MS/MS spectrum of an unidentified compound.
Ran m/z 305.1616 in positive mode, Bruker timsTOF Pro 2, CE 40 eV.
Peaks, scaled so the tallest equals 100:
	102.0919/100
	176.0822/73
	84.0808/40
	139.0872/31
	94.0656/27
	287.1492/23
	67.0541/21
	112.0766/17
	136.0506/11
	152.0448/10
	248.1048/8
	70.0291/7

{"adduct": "[M+H]+", "fragments": "176.0822 C9H10N3O+, 102.0919 C5H12NO+, 84.0808 C5H10N+", "formula": "C15H20N4O3", "groups": "amide; nitrile; morpholine", "name": "1-{3-[2-(2-methylmorpholin-4-yl)-2-oxoethyl]-1,2,4-oxadiazol-5-yl}cyclopentane-1-carbonitrile", "smiles": "CC1CN(C(=O)Cc2noc(C3(C#N)CCCC3)n2)CCO1"}
